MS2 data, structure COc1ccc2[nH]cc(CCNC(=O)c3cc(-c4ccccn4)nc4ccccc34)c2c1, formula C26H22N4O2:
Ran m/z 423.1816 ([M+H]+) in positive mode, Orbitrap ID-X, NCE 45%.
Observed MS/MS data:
143.073 / 3 = C10H9N+,
159.068 / 19 = C10H9NO+,
160.075 / 2 = C10H10NO+,
165.055 / 3,
174.091 / 100 = C11H12NO+,
205.076 / 90 = C14H9N2+,
206.084 / 6 = C14H10N2+,
207.092 / 6 = C14H11N2+,
233.071 / 49 = C15H9N2O+,
250.097 / 37 = C15H12N3O+,
262.097 / 15 = C16H12N3O+,
276.114 / 2 = C17H14N3O+,
406.153 / 3 = C26H20N3O2+,
423.181 / 14 = C26H23N4O2+
